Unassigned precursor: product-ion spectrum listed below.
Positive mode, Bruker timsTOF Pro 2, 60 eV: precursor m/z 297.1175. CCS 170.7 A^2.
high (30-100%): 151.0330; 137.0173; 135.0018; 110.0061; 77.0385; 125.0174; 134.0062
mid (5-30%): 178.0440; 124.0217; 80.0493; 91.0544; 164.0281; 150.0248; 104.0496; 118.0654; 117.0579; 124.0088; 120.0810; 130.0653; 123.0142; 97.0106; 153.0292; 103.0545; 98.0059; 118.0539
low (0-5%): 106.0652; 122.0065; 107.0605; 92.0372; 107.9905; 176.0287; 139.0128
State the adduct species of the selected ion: [M+H]+
Molecular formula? C16H16N4S
Chemical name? 1-phenyl-4-{thieno[2,3-d]pyrimidin-4-yl}piperazine
Structure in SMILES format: C1CN(c2ncnc3sccc23)CCN1c1ccccc1
